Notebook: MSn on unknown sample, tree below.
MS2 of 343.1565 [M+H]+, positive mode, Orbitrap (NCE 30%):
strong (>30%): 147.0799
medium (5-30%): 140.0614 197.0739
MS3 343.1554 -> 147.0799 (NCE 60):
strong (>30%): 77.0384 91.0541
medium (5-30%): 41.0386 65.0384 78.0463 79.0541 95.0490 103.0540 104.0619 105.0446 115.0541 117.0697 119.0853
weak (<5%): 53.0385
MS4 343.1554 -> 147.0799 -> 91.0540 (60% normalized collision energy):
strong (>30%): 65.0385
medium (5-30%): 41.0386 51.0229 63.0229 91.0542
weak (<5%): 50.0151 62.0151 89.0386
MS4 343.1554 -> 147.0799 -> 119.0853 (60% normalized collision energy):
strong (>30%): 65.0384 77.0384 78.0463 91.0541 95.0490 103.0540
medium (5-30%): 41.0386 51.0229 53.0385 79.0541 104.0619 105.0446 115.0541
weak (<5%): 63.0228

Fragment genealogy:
C18H20FN4O2+ -(C8H9FN4O)-> C10H11O+ -(C3H4O)-> C7H7+
C18H20FN4O2+ -(C8H9FN4O)-> C10H11O+ -(CO)-> C9H11+
Q: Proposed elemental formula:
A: C18H19FN4O2
Q: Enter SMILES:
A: Cc1cc(C)c(C(=O)N2CCN(c3ncc(F)cn3)C(=O)C2)c(C)c1
Q: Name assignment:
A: 1-(5-Fluoropyrimidin-2-yl)-4-(2,4,6-trimethylbenzoyl)piperazin-2-one
